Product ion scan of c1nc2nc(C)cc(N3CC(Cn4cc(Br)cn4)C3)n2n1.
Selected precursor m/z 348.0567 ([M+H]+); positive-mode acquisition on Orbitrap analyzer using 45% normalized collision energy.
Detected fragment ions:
{93.057 [4](C6H7N+) 108.055 [4] 109.051 [6] 118.065 [10] 119.060 [13](C7H7N2+) 120.056 [3] 120.068 [11](C7H8N2+) 126.066 [3] 133.076 [5] 150.077 [4](C6H8N5+) 158.071 [3] 158.955 [16](C4H4BrN2+) 162.077 [100](C7H8N5+) 174.103 [4] 175.098 [15] 185.082 [8](C10H9N4+) 187.085 [5](C9H9N5+) 198.986 [77](C7H8BrN2+) 202.109 [57](C10H12N5+) 348.056 [20](C13H15BrN7+)}
